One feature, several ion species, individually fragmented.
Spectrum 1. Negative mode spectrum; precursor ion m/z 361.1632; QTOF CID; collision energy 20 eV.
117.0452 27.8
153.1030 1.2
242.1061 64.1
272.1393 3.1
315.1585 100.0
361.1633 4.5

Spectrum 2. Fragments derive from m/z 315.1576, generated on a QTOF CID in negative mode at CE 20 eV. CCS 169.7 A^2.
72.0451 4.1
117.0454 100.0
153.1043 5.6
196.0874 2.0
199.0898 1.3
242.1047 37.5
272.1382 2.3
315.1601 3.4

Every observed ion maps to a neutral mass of 316.1650 from 361.1632 as [M+HCOO]-, 316.1649 from 315.1576 as [M-H]-.
- Composition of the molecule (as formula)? C15H20N6O2
- Identify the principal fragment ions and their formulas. from the [M+HCOO]- precursor, 315.1585 C15H19N6O2-; 242.1061 C12H12N5O-
- In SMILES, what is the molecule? CNC(=O)CC1(O)CCCN(c2nnnn2-c2ccccc2)C1
